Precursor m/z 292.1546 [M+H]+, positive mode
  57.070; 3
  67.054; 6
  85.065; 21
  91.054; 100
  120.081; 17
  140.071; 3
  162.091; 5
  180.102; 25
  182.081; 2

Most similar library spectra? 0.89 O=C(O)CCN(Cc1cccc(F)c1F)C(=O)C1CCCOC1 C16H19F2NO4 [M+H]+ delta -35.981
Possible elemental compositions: C16H21NO4 (+0.9 ppm), C17H17N5 (-3.7 ppm), C10H22N5O3P (+4.5 ppm); 8 CHNOPSFCl formulas within 5 ppm
Give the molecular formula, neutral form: C16H21NO4
Diagnostic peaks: 91.054 = benzyl/tropylium, 57.070 = butyl cation
SMILES: O=C(O)CCN(Cc1ccccc1)C(=O)C1CCOCC1
MS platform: Orbitrap ID-X
CE: NCE 30
